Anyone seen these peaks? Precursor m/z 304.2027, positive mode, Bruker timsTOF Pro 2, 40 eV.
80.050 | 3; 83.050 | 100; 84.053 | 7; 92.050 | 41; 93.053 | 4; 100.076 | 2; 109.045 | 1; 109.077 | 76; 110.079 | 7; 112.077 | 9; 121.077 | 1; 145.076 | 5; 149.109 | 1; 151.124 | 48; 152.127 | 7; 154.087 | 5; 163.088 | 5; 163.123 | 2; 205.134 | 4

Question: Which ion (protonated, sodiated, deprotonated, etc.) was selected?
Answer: [M+H]+
Question: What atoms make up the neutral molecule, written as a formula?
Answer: C17H25N3O2
Question: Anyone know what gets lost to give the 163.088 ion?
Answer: C8H15NO
Question: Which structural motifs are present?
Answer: amide; pyridine
Question: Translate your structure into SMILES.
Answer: c1cccc(CN(C(=O)CCNC(=O)C2CC2C)C(C)C)n1
